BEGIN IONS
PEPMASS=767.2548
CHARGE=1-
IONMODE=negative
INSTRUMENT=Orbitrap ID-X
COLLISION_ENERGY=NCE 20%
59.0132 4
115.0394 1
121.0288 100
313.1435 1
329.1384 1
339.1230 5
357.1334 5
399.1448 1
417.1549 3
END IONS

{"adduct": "[M+HCOO]-", "formula": "C38H42O14", "fragments": "121.0288 C7H5O2-, 59.0132 C2H3O2-", "diagnostic_ions": "59.0132 = acetate or sugar cross-ring ion", "class": "Organic acids and derivatives > Carboxylic acids and derivatives", "np_class": "Terpenoids > Diterpenoids > Jatrophane diterpenoids", "smiles": "C=C1C(OC(=O)c2ccccc2)C(O)C(=O)C(C)(C)C2OC2C(C)C(=O)C2(OC(C)=O)C(C1OC(=O)c1ccccc1)C(OC(C)=O)C(C)(O)C2O", "name": "Kansuinine B"}
